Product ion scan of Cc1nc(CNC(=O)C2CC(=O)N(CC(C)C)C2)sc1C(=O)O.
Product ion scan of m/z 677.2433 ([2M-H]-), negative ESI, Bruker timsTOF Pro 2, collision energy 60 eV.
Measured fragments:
above 30% of base peak: 222.126
5-30%: 195.113 [C10H15N2O2-], 183.114 [C9H15N2O2-], 70.996
below 5%: 168.103 [C9H14NO2-]
Collision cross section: 257.3
